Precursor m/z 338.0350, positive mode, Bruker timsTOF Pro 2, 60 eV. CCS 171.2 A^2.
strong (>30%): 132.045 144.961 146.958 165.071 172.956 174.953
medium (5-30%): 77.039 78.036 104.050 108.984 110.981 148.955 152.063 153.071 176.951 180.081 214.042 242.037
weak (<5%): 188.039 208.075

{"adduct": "[M+H]+", "formula": "C16H13Cl2NO3", "smiles": "Clc1cccc(Cl)c1C(=O)Nc1cccc(CC(=O)OC)c1"}
